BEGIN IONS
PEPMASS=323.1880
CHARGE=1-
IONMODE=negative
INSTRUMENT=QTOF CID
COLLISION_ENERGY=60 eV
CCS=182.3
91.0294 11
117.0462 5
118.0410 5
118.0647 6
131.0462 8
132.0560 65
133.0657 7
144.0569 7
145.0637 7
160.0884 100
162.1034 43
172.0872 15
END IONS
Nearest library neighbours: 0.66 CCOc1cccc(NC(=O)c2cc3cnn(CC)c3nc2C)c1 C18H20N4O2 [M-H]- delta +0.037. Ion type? [M-H]-. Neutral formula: C19H24N4O. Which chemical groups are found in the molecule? amide, benzene ring, pyrimidine. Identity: 3-[({5H,6H,7H,8H,9H-cyclohepta[d]pyrimidin-4-yl}amino)methyl]-N,N-dimethylbenzamide. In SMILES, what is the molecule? C1CCCCc2ncnc(NCc3cccc(C(=O)N(C)C)c3)c21.
